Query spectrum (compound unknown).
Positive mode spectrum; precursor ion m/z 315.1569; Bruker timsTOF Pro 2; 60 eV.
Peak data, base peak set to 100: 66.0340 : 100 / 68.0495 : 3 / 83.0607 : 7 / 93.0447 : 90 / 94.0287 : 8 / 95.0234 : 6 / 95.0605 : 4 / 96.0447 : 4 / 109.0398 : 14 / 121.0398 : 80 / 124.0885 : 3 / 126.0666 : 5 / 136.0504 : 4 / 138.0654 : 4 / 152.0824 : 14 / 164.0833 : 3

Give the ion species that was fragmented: [M+H]+
Determine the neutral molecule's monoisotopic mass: 314.1491
Precursor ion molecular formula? C15H19N6O2+
What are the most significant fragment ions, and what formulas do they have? 152.0824 C7H10N3O+; 121.0398 C6H5N2O+; 109.0398 C5H5N2O+; 95.0234 C4H3N2O+; 94.0287 C5H4NO+; 93.0447 C5H5N2+; 83.0607 C4H7N2+; 66.0340 C4H4N+
Ion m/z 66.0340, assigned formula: C4H4N+
Loss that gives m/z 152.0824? C8H9N3O
Empirical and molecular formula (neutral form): C15H18N6O2
Degree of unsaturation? 10
Predicted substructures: amide, methoxy, aniline nitrogen, piperazine, pyrimidine
Known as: 4-methoxy-2-[4-(4-methylpyrimidine-5-carbonyl)piperazin-1-yl]pyrimidine
Top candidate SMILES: COc1ccnc(N2CCN(C(=O)c3cncnc3C)CC2)n1
